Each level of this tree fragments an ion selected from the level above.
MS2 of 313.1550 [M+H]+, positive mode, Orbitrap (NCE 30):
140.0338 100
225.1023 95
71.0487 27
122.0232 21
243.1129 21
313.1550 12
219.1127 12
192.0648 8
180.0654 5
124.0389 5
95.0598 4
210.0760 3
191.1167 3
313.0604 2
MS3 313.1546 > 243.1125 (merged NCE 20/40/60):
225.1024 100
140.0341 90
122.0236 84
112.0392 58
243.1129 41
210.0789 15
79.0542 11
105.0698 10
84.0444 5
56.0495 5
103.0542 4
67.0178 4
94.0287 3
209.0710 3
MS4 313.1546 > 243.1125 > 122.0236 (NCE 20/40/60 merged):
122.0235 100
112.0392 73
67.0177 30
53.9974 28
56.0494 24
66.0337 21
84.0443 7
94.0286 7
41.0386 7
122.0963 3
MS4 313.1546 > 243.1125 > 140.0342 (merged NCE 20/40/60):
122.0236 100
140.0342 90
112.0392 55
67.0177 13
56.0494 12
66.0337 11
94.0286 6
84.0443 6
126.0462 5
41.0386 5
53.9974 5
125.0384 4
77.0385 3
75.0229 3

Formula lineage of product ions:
C18H21N2O3+ -(C4H6O)-> C14H15N2O2+ -(C8H11N)-> C6H4NO2+
1. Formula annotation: C18H20N2O3
2. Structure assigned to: N-(3,4-dimethylphenyl)-2-(oxolan-3-yloxy)pyridine-3-carboxamide
3. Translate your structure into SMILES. C1CC(Oc2ncccc2C(=O)Nc2ccc(C)c(C)c2)CO1
